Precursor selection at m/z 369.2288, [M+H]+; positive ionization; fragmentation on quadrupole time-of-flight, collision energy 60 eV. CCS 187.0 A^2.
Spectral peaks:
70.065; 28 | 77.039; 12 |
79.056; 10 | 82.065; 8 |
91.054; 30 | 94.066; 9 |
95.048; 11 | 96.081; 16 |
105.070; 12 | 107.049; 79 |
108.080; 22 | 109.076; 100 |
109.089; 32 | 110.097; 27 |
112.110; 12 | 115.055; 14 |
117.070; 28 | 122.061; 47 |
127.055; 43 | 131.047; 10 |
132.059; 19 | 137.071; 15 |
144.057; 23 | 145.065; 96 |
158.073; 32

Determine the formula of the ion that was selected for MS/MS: C21H29N4O2+
The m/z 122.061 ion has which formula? C7H8NO+
Loss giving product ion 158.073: C12H21NO2
Which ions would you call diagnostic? 91.054 = benzyl/tropylium
Which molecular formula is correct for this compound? C21H28N4O2
Functional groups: amide; tertiary amine; benzene ring; piperidine; pyrazole
Which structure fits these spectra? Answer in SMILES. Cc1nn(C)cc1CC(=O)NC1CC2(CCN(C)CC2)Oc2ccccc21
